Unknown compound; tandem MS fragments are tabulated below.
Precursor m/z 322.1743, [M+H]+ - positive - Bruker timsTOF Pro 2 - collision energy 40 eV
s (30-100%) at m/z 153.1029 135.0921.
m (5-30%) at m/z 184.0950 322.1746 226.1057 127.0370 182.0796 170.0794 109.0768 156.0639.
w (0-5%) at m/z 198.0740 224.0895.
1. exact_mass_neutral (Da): 321.1664
2. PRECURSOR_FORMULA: C14H23F3N3O2+
3. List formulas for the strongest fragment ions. 226.1057 C9H15F3NO2+; 198.0740 C7H11F3NO2+; 184.0950 C7H13F3NO+; 182.0796 C7H11F3NO+; 170.0794 C6H11F3NO+; 156.0639 C5H9F3NO+; 135.0921 C8H11N2+; 127.0370 C4H6F3O+
4. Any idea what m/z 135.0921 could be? C8H11N2+
5. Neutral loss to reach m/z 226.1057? C5H8N2
6. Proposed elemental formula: C14H22F3N3O2
7. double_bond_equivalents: 4
8. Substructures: tertiary amine, morpholine, pyrazole, trifluoromethyl
9. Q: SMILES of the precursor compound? Cc1cc(C)n(CC2CN(CCOCC(F)(F)F)CCO2)n1
